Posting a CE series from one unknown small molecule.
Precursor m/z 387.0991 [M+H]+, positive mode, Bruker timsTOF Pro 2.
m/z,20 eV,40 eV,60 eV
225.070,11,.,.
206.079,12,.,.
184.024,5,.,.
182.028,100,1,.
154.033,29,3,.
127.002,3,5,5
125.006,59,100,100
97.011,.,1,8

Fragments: 225.070 C10H13N2O2S+; 206.079 C9H11F3NO+
Formula: C17H17F3N2O3S
Smiles: Cc1ccc(C(=O)NCC(=O)NCCOc2ccc(C(F)(F)F)cc2)s1
